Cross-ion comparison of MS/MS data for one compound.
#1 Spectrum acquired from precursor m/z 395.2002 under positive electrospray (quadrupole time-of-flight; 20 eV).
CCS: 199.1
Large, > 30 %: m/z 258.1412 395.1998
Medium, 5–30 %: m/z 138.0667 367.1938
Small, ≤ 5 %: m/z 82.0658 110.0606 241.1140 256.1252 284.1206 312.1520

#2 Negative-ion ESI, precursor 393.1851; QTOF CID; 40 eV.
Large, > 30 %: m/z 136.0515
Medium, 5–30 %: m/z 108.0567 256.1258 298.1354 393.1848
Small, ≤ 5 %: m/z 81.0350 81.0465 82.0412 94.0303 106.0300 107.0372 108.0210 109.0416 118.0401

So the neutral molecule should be 394.1929 from 395.2002 as [M+H]+, 394.1924 from 393.1851 as [M-H]-.
Q: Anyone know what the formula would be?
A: C21H23FN6O
Q: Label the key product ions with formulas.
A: from the [M-H]- precursor, 256.1258 C15H15FN3-; 136.0515 C6H6N3O-; 108.0567 C5H6N3-; 82.0412 C3H4N3-
Q: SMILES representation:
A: c1(CCCC(=O)N2CCC(c3nccc(-c4ccc(F)cc4)n3)CC2)c[nH]nn1
